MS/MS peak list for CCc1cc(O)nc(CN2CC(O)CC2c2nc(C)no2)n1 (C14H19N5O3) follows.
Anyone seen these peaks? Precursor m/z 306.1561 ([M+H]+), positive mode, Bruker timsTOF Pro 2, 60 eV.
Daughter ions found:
(70.0651 60)
(80.0497 999)
(81.0336 52)
(95.0607 50)
(98.0603 607)
(107.0609 100)
(109.0763 57)
(110.0607 54)
(125.0711 160)
(137.0708 64)
(138.0789 246)
(204.1133 190)
Collision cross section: 168.8
